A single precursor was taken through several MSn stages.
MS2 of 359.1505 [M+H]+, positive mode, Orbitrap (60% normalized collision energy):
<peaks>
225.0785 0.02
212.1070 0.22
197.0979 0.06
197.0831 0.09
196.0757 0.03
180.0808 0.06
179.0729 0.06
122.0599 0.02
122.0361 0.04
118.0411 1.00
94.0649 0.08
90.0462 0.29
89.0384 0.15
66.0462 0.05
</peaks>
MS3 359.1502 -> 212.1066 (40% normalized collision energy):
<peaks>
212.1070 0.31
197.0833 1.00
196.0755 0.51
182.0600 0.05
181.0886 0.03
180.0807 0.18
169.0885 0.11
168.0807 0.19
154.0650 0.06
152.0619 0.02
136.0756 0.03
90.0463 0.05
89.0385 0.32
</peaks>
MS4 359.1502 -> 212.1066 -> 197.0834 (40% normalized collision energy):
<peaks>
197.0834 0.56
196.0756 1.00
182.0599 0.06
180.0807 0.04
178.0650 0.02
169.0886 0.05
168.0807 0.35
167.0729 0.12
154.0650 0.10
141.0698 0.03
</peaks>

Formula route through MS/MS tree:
C21H19N4O2+ -(C7H5N3O)-> C14H14NO+ -(CH3)-> C13H11NO+
1. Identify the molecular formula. C21H18N4O2
2. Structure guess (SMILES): COc1ccccc1NC(=O)c1ccc(Cn2nnc3ccccc32)cc1
